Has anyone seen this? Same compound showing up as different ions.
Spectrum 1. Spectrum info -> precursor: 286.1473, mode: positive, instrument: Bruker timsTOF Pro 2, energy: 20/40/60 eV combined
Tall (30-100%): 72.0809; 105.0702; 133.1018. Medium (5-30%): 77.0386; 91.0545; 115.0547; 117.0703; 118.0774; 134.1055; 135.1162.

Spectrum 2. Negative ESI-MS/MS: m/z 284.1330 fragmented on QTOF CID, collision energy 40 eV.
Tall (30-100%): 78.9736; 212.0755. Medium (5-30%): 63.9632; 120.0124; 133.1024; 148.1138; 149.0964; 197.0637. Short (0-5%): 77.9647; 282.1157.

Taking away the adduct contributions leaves 285.1400 from 286.1473 as [M+H]+; 285.1403 from 284.1330 as [M-H]-.
Formula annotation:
C14H23NO3S
Write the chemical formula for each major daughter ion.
from the [M-H]- precursor, 212.0755 C10H14NO2S-, 133.1024 C10H13-, 120.0124 C3H6NO2S-, 78.9736 HNO2S-, 63.9632 O2S-
Record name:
N-(1-hydroxybutan-2-yl)-2,3,5,6-tetramethylbenzene-1-sulfonamide
Give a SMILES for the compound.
CCC(CO)NS(=O)(=O)c1c(C)c(C)cc(C)c1C
